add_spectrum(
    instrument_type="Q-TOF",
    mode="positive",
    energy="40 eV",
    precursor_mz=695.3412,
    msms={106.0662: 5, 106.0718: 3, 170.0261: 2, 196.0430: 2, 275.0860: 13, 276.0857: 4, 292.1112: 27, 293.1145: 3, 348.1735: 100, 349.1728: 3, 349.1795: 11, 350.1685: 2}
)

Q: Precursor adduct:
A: [2M+H]+
Q: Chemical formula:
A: C18H25N3O2S
Q: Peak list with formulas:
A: 292.1112 C14H18N3O2S+; 106.0662 C7H8N+
Q: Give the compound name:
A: N-tert-butyl-2-({[1-(pyridin-4-yl)ethyl]amino}methyl)benzene-1-sulfonamide
Q: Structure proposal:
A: CC(NCc1ccccc1S(=O)(=O)NC(C)(C)C)c1ccncc1
